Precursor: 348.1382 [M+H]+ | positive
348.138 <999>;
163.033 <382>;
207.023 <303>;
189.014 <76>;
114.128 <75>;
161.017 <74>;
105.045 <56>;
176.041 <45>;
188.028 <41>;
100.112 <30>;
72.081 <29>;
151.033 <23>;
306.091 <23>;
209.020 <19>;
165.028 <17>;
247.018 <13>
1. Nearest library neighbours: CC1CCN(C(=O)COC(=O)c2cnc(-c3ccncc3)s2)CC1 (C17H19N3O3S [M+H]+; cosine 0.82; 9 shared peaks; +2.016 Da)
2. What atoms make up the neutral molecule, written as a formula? C17H21N3O3S
3. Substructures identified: ester, amide, pyridine, thiazole
4. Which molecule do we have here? [bis(propan-2-yl)carbamoyl]methyl 2-(pyridin-4-yl)-1,3-thiazole-5-carboxylate
5. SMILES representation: CC(C)N(C(=O)COC(=O)c1cnc(-c2ccncc2)s1)C(C)C
6. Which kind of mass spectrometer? Bruker timsTOF Pro 2
7. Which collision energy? stepped 20/40/60 eV
8. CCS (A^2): 196.3
